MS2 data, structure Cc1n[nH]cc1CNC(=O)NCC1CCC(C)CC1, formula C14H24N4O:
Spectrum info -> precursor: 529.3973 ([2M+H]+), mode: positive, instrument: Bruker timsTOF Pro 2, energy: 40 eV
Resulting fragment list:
83.061	394 "C4H7N2+"
95.061	23 "C5H7N2+"
183.150	43 "C10H19N2O+"
265.203	999 "C14H25N4O+"
